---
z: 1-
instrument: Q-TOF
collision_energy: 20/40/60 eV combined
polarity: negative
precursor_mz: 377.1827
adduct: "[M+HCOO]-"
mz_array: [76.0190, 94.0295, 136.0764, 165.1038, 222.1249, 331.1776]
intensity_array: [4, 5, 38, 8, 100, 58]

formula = C17H24N4O3
neutral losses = CH2O2 (formic acid from the adduct) to 331.1776
smiles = CN(Cc1c(C)noc1C)C(=O)NCc1ccc(OCCC)nc1
